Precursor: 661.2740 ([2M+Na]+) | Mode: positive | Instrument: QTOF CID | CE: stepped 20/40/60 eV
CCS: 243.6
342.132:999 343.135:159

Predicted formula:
C17H21NO5
Label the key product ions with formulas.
342.132 C17H21NNaO5+
